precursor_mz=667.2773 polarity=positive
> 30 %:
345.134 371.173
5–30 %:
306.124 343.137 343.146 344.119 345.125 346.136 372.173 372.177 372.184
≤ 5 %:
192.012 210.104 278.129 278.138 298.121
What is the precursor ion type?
[2M+Na]+
Exact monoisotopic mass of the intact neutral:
322.1430
Elemental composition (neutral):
C18H18N4O2
Can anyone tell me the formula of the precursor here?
C36H36N8NaO4+
Note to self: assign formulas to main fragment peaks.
306.124 C18H16N3O2+, 278.129 C17H16N3O+, 210.104 C13H12N3+
Proposed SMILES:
NC(=O)CCCC(=O)Nc1ccc(-n2ncc3ccccc32)cc1
Instrument:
Bruker timsTOF Pro 2
Which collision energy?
60 eV
Collision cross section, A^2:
251.5
